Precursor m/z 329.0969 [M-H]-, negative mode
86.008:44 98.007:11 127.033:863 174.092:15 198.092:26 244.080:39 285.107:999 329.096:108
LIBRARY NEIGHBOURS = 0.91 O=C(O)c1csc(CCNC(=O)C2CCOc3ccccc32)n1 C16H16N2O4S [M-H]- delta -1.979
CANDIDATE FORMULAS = C17H18N2O3S (+1.1 ppm), C15H23O4PS (-3.9 ppm), C15H15FN6S (-6.4 ppm); 74 CHNOPSFCl formulas within 10 ppm
FORMULA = C17H18N2O3S
RDBE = 10
SMILES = O=C(O)c1csc(CCNC(=O)C2CCCc3ccccc32)n1
INSTRUMENT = Bruker timsTOF Pro 2
COLLISION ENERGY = 20/40/60 eV combined
CCS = 177.0
